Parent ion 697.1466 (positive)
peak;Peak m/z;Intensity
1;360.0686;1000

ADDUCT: [2M+Na]+
NEUTRAL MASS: 337.0784
FORMULA: C16H16FNO4S
INSTRUMENT: Bruker timsTOF Pro 2
COLLISION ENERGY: 60 eV
CCS: 247.1
